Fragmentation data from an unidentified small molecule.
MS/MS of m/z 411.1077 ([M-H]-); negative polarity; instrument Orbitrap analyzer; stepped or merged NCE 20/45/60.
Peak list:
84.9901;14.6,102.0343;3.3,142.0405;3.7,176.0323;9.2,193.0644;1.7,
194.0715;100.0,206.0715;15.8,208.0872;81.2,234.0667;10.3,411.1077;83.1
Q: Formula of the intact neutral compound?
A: C21H15F3N4O2
Q: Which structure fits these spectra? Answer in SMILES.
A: O=C(Cn1c(-c2ccccn2)nc2ccccc21)Nc1ccc(OC(F)(F)F)cc1
